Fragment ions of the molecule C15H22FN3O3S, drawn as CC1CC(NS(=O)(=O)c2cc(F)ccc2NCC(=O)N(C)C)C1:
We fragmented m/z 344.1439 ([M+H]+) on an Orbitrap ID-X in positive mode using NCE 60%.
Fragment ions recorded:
44.0493;0.19 C2H6N+,46.0650;0.16 C2H8N+,58.0649;0.16 C3H8N+,69.0696;0.30 C5H9+,72.0441;0.35 C3H6NO+,87.0675;0.13 C4H9NO+,97.0445;0.12 C6H6F+,110.0397;0.24 C6H5FN+,124.0553;1.00 C7H7FN+,138.0347;0.45,140.0503;0.28,158.0067;0.19 C6H5FNOS+
